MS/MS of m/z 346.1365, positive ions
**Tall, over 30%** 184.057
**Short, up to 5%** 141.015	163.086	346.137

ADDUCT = [M+H]+
NEUTRAL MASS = 345.1289
FORMULA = C18H17F2N3O2
PRECURSOR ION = C18H18F2N3O2+
FRAGMENTS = 184.057 C9H8F2NO+; 141.015 C7H3F2O+
SMILES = Cc1nn(CCNC(=O)c2c(F)cccc2F)c(C)c1-c1ccco1
INSTRUMENT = Orbitrap ID-X
COLLISION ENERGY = NCE 30%
